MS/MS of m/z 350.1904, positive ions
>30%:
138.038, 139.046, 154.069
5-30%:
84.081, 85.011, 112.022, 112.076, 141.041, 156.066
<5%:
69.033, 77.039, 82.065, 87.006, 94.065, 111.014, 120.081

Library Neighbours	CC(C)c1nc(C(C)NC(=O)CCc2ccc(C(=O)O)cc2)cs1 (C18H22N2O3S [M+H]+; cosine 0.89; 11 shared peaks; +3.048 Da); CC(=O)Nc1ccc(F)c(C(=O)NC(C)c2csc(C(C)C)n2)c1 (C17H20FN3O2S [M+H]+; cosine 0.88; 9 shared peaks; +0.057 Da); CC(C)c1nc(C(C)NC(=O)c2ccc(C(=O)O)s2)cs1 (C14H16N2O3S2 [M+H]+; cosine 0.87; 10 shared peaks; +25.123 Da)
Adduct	[M+H]+
Formula	C18H27N3O2S
Fragments	154.069 C8H12NS+; 139.046 C7H9NS+; 138.038 C7H8NS+; 112.076 C6H10NO+; 84.081 C5H10N+
Diagnostic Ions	84.081 = tetrahydropyridinium (piperidine type)
Groups	amide, piperidine, thiazole
Smiles	CC(C)c1nc(C(C)NC(=O)C2CCN(C(=O)C3CC3)CC2)cs1
Name	1-cyclopropanecarbonyl-N-{1-[2-(propan-2-yl)-1,3-thiazol-4-yl]ethyl}piperidine-4-carboxamide
Instrument	Bruker timsTOF Pro 2
Collision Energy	60 eV
Ccs	178.6
